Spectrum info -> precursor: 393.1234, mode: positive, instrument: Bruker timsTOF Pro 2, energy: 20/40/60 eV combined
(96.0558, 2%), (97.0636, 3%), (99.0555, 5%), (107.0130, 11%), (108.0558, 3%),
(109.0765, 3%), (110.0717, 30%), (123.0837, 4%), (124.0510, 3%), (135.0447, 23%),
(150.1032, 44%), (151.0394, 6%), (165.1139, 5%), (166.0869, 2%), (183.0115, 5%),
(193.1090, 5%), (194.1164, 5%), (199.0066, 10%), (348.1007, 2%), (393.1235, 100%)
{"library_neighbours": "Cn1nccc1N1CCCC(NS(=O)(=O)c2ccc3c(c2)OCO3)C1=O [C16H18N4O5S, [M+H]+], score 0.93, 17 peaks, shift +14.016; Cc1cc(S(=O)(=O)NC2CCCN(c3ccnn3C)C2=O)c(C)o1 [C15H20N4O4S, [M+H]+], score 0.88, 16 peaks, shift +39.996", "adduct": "[M+H]+", "neutral_mass": "392.1154", "candidate_formulas": "C17H20N4O5S (+1.7 ppm), C20H19F3N2OS (-2.3 ppm), C14H24N4O5S2 (-6.9 ppm); 162 CHNOPSFCl formulas within 10 ppm", "formula": "C17H20N4O5S", "fragments": "199.0066 C8H7O4S+, 150.1032 C8H12N3+, 135.0447 C8H7O2+, 110.0717 C5H8N3+, 107.0130 C6H3O2+", "groups": "lactam; sulfonamide; benzene ring; pyrazole", "smiles": "Cn1nccc1N1CCCC(NS(=O)(=O)c2ccc3c(c2)OCCO3)C1=O"}
